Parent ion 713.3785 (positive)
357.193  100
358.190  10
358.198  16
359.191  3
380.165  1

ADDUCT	[2M+H]+
FORMULA	C19H24N4O3
RDBE	10
INSTRUMENT	Bruker timsTOF Pro 2
COLLISION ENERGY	20 eV
CCS	264.4
